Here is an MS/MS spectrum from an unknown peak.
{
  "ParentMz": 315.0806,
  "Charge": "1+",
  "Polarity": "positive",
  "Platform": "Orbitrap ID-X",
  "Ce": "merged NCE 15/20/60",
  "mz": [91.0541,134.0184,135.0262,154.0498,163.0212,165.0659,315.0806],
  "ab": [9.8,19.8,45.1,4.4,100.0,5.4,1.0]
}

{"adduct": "[M+H]+", "precursor_ion": "C16H15N2O3S+", "fragments": "165.0659 C8H9N2O2+, 163.0212 C9H7OS+, 135.0262 C8H7S+, 134.0184 C8H6S+", "formula": "C16H14N2O3S", "rdbe": "11", "smiles": "Cn1cccc(C(=O)NCc2cc(-c3ccoc3)cs2)c1=O", "name": "N-{[4-(furan-3-yl)thiophen-2-yl]methyl}-1-methyl-2-oxo-1,2-dihydropyridine-3-carboxamide"}
